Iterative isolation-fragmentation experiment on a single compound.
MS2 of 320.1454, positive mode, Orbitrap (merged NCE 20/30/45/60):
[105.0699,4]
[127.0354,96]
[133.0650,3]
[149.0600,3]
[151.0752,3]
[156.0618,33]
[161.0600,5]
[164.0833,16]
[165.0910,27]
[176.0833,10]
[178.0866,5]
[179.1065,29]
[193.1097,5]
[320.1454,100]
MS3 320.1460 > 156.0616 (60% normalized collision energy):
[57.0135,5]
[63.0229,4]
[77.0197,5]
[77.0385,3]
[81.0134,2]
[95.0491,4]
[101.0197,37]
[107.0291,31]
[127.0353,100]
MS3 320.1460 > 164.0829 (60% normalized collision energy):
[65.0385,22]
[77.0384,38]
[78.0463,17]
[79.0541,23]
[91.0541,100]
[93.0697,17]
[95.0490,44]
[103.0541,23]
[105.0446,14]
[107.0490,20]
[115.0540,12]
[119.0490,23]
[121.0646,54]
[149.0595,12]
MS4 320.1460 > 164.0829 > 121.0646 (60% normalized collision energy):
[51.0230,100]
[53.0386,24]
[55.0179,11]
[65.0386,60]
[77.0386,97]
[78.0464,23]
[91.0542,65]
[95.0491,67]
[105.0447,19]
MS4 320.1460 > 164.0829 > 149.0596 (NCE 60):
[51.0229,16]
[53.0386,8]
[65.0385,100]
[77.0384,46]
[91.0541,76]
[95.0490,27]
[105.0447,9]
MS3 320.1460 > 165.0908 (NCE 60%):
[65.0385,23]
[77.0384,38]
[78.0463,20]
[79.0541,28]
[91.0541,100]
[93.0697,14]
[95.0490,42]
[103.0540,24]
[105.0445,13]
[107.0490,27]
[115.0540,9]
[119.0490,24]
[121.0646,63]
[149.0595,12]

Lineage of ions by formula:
C18H20F2NO2+ -(C10H12O2)-> C8H8F2N+
C18H20F2NO2+ -(C8H8F2N)-> C10H12O2+ -(C2H3O)-> C8H9O+
C18H20F2NO2+ -(C8H8F2N)-> C10H12O2+ -(CH3)-> C9H9O2+
C18H20F2NO2+ -(C8H7F2N)-> C10H13O2+
Q: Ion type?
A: [M+H]+
Q: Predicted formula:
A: C18H19F2NO2
Q: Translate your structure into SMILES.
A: COc1cc2c(cc1OC)CN(Cc1cc(F)cc(F)c1)CC2
Q: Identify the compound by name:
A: 2-[(3,5-difluorophenyl)methyl]-6,7-dimethoxy-1,2,3,4-tetrahydroisoquinoline
